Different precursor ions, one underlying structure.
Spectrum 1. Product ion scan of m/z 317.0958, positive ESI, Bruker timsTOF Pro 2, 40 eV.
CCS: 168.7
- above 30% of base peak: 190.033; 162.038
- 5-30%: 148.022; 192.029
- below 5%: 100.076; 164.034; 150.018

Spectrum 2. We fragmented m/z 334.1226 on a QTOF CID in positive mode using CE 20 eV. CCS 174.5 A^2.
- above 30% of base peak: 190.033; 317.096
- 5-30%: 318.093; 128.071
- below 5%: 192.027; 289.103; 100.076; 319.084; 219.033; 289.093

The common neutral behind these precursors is 333.1151 from 317.0958 as [M+H-NH3]+; 333.1153 from 334.1226 as [M+H]+.
formula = C16H19N3O3S
fragments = from the [M+H-NH3]+ precursor, 190.033 C10H8NOS+, 162.038 C9H8NS+, 148.022 C8H6NS+, 100.076 C5H10NO+
smiles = CC(C)(CNC(=O)C12CCC(=O)N1c1ccccc1S2)C(N)=O
